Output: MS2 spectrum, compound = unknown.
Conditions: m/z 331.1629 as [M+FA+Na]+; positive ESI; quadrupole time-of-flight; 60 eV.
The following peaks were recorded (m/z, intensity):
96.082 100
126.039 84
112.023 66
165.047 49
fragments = 96.082 C6H10N+
formula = C15H22N2O2
smiles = CCC1(C)CN(C(=O)CCc2cccnc2)CCO1
